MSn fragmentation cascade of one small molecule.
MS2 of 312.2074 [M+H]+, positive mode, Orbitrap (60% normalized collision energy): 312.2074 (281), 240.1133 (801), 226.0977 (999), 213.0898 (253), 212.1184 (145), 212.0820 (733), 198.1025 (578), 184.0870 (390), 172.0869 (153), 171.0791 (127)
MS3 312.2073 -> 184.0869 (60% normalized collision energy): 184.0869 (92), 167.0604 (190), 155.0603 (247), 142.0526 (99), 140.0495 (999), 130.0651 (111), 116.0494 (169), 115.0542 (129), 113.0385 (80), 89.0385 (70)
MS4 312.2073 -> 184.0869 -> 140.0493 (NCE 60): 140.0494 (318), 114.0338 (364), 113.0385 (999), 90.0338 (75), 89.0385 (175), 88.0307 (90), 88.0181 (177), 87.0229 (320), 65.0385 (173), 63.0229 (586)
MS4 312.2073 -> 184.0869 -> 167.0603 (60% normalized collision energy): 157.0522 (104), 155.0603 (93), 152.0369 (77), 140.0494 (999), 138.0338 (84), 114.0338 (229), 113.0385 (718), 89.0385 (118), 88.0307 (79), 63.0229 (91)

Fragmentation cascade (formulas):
C19H26N3O+ -(C8H16O)-> C11H10N3+ -(CH4N2)-> C10H6N+
C19H26N3O+ -(C8H16O)-> C11H10N3+ -(H3N)-> C11H7N2+
1. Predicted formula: C19H25N3O
2. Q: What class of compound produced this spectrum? 3-pyridinecarbonitriles
3. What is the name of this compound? 2-amino-5-butyl-4-(furan-2-yl)-6-pentylpyridine-3-carbonitrile
4. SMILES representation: CCCCCc1nc(N)c(C#N)c(-c2ccco2)c1CCCC
